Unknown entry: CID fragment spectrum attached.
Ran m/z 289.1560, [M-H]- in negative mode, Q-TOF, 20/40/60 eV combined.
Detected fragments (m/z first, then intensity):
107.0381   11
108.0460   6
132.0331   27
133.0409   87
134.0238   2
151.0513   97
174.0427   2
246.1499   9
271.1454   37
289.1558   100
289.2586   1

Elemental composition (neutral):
C16H22N2O3
Best-matching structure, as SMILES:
CC1CCCCC1CC(=O)Nc1ccc(O)cc1C(N)=O
Name:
5-hydroxy-2-[2-(2-methylcyclohexyl)acetamido]benzamide
